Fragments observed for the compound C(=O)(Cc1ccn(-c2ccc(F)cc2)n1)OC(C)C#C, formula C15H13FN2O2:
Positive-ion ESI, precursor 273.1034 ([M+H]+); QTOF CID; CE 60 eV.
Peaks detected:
Mz = [74.0160, 75.0236, 95.0296, 101.0391, 107.0297, 108.0371, 121.0454, 122.0408, 128.0502, 134.0404, 135.0484, 146.0410, 147.0471, 148.0563, 174.0588, 175.0672]
rel = [97, 293, 1000, 304, 127, 160, 116, 232, 189, 213, 602, 137, 106, 652, 98, 298]
